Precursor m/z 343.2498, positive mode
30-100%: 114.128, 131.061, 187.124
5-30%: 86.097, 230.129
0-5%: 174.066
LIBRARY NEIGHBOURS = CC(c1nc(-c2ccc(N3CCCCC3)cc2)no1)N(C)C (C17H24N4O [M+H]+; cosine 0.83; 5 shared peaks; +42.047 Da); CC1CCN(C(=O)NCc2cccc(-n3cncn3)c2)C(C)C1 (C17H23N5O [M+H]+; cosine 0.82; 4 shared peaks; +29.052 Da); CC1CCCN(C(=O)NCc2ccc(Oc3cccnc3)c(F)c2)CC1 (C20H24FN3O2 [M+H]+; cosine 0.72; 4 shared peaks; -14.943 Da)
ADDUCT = [M+H]+
FORMULA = C20H30N4O
SMILES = CCC(c1nc(-c2ccc(N3CCCCC3)cc2)no1)N(CC)CC
NAME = diethyl(1-{3-[4-(piperidin-1-yl)phenyl]-1,2,4-oxadiazol-5-yl}propyl)amine
INSTRUMENT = Bruker timsTOF Pro 2
COLLISION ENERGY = 40 eV
CCS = 200.0
